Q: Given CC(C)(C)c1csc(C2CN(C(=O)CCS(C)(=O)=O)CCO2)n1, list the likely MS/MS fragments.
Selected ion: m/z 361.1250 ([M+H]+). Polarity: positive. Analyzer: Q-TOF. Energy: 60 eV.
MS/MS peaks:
mz,intensity,formula
156.085,100,C8H14NS+
182.098,50,
195.095,49,C10H15N2S+
141.061,47,C7H11NS+
155.077,45,C8H13NS+
168.082,43,
98.061,42,C5H8NO+
227.121,41,C11H19N2OS+
210.095,40,C11H16NOS+
72.045,32,C3H6NO+
140.053,31,C7H10NS+
140.071,28,C7H10NO2+
184.080,27,C9H14NOS+
211.092,26,
212.096,22,
167.064,20,C8H11N2S+
Collision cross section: 171.9
